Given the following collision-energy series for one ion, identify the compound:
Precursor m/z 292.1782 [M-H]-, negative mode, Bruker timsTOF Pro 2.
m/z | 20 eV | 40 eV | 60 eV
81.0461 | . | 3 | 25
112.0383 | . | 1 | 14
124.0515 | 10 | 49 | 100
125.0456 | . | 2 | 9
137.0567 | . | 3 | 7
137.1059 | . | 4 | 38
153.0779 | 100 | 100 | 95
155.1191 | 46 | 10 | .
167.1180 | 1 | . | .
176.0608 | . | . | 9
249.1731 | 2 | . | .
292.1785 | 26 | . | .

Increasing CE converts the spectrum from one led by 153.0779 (C6H9N4O-) to one led by 124.0515 (C5H6N3O-).
FRAGMENTS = 155.1191 C8H15N2O-, 153.0779 C6H9N4O-, 124.0515 C5H6N3O-, 81.0461 C4H5N2-
FORMULA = C14H23N5O2
SMILES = CC1CCC(NC(=O)NCc2n[nH]c(=O)n2C2CC2)CC1
